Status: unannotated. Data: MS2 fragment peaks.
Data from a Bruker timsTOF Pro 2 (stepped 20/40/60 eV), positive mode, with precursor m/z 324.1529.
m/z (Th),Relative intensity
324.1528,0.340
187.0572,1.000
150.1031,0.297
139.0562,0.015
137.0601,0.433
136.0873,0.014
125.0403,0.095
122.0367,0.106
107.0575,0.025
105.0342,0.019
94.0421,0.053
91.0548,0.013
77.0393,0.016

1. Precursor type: [M+H]+
2. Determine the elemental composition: C16H19F2N3O2
3. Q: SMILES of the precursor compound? C(F)(F)Oc1cc(CN(C)c2nc(C)cc(C)n2)ccc1OC
